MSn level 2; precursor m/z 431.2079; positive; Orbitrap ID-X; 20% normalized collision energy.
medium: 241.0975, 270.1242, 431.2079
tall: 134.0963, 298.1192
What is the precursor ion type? [M+H]+. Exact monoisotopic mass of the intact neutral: 430.2005. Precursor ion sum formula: C25H27N4O3+. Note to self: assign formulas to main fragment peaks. 298.1192 C16H16N3O3+; 241.0975 C14H13N2O2+; 134.0963 C9H12N+. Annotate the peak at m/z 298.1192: C16H16N3O3+. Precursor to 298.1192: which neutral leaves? C9H11N. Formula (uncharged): C25H26N4O3. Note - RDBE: 15. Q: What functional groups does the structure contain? amide, benzene ring, pyrimidine. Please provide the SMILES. O=C(NCC(=O)N1CCc2ccccc2C1)c1ccc2c(=O)n3c(nc2c1)CCCCC3.
